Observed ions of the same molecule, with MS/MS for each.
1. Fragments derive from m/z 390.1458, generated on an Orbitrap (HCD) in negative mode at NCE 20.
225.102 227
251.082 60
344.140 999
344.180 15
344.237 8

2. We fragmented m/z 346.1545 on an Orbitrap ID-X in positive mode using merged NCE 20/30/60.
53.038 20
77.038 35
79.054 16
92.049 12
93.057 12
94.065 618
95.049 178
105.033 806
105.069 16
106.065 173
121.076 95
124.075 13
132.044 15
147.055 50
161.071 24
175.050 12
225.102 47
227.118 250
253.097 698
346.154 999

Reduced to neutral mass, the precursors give 345.1476 from 390.1458 as [M+HCOO]-, 345.1472 from 346.1545 as [M+H]+.
What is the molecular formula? C21H19N3O2
Give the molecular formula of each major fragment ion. from the [M+H]+ precursor, 253.097 C15H13N2O2+, 227.118 C14H15N2O+, 106.065 C7H8N+, 105.033 C7H5O+, 94.065 C6H8N+
Suggested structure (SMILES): Cc1cc(NC(=O)Nc2ccccc2)ccc1NC(=O)c1ccccc1
